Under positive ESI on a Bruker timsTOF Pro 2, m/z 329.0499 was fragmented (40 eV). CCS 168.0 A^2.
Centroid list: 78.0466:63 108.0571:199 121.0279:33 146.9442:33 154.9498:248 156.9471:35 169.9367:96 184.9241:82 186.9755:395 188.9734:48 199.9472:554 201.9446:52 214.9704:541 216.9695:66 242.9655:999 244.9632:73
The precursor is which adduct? [M+H]+. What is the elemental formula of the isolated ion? C13H18BrN2O3+. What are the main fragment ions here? 242.9655 C9H8BrO3+, 214.9704 C8H8BrO2+, 199.9472 C7H5BrO2+. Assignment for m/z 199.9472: C7H5BrO2+. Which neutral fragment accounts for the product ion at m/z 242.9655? C4H10N2. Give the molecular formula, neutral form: C13H17BrN2O3. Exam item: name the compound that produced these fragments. (3S)-1-(4-bromo-3,5-dimethoxybenzoyl)pyrrolidin-3-amine. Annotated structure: COc1cc(C(=O)N2CCC(N)C2)cc(OC)c1Br.
